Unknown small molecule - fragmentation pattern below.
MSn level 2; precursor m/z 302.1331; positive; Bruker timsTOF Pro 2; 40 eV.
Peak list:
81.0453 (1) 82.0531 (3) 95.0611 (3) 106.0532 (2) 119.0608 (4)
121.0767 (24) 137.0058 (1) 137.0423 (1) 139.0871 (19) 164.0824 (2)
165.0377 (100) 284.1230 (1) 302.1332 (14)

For [M+H]+ the neutral molecule weighs 302.1331 - 1.0073 = 301.1258.
Candidates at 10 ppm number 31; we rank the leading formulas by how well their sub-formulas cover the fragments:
C16H19N3OS +3.1 ppm, 100%
C12H19N3O6 -5.2 ppm, 100%
C13H17F2N3O3 +6.7 ppm, 100%
C13H23N3OS2 -8.1 ppm, 100%
Coverage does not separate C16H19N3OS from C12H19N3O6; the formula is C16H19N3OS (+3.1 ppm, RDBE 9).
Reading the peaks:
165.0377 C9H9OS+, loss of C7H11N3
121.0767 C7H9N2+, loss of C9H11NOS
119.0608 C7H7N2+, loss of C9H13NOS
95.0611 C5H7N2+, loss of C11H13NOS
Correct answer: O=C(NC1CCc2nccn2C1)c1cc2c(s1)CCCC2 with formula C16H19N3OS
